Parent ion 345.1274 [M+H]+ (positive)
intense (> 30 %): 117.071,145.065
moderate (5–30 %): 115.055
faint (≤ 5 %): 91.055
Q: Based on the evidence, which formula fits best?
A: C18H20N2O3S
Q: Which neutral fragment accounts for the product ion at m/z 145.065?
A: C8H12N2O2S
Q: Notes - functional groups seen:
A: amide; aniline nitrogen; sulfonamide; benzene ring
Q: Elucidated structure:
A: Cc1ccc(NS(C)(=O)=O)c(NC(=O)c2cccc3c2CCC3)c1
Q: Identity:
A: N-(2-methanesulfonamido-5-methylphenyl)-2,3-dihydro-1H-indene-4-carboxamide
Q: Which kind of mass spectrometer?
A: Bruker timsTOF Pro 2
Q: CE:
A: 40 eV
Q: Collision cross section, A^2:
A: 253.3
